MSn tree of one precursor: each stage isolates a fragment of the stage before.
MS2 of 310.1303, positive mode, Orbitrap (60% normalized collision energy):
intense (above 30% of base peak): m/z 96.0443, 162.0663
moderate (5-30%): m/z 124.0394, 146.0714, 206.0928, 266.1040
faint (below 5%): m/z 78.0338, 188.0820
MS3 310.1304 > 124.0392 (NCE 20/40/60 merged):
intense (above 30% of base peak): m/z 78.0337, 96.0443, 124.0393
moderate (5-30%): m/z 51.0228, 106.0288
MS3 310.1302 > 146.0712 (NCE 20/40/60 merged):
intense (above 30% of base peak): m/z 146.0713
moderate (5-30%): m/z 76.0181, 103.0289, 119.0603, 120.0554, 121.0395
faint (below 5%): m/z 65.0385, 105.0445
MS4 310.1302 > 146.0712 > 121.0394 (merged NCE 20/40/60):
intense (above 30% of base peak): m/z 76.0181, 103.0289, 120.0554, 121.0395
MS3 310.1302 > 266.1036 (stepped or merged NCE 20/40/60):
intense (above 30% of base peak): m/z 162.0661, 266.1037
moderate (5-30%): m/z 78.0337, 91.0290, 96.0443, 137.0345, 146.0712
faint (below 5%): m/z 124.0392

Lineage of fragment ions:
C16H16N5O2+ -(C2H4O)-> C14H12N5O+
ADDUCT: [M+H]+
FORMULA: C16H15N5O2
SMILES: C1COCCN1c1cc(-c2noc(-c3ccccn3)n2)ccn1
NAME: 4-{4-[5-(PYRIDIN-2-YL)-1,2,4-OXADIAZOL-3-YL]PYRIDIN-2-YL}MORPHOLINE
